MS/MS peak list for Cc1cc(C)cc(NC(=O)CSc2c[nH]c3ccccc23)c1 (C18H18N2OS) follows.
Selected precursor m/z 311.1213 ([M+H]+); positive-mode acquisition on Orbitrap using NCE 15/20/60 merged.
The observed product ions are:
105.0696  0.09 = C8H9+; 107.0727  0.06 = C7H9N+; 117.0571  0.51 = C8H7N+; 118.0649  0.14 = C8H8N+; 119.0853  0.04; 120.0932  0.03; 121.0884  0.11 = C8H11N+; 122.0963  0.41 = C8H12N+; 148.0214  0.50 = C8H6NS+; 152.0527  0.04 = C8H10NS+;
160.0756  0.46 = C10H10NO+; 162.0372  0.08 = C9H8NS+; 162.0914  0.09 = C10H12NO+; 190.0321  1.00 = C10H8NOS+; 194.0634  0.06 = C10H12NOS+; 311.1214  0.26 = C18H19N2OS+
